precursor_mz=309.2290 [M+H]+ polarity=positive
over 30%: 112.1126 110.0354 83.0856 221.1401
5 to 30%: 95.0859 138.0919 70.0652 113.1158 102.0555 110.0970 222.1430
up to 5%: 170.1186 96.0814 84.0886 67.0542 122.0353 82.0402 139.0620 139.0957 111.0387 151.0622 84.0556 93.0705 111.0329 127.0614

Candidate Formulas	C9H28N10S (-0.6 ppm), C16H28N4O2 (+1.6 ppm), C13H29FN4O3 (-2.1 ppm), C13H32N4O2S (-9.3 ppm), C14H27F3N4 (+9.5 ppm); 10 CHNOPSFCl formulas within 10 ppm
Formula	C16H28N4O2
Precursor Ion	C16H29N4O2+
Smiles	COC1(C)CCCN(C(=O)Nc2cnn(C(C)(C)C)c2)CC1
Instrument	Bruker timsTOF Pro 2
Collision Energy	40 eV
Ccs	184.2
